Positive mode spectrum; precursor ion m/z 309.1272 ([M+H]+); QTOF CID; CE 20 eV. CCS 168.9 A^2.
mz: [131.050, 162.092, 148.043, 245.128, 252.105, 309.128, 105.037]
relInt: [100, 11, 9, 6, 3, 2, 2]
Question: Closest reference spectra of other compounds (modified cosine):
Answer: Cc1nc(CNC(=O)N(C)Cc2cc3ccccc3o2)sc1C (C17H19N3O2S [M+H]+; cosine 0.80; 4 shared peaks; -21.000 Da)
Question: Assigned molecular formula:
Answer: C15H20N2O3S
Question: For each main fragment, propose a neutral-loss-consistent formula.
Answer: 162.092 C10H12NO+, 148.043 C5H10NO2S+, 131.050 C9H7O+
Question: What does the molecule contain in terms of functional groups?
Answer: urea, benzene ring, furan
Question: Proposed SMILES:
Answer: CN(Cc1cc2ccccc2o1)C(=O)NCCCS(C)=O
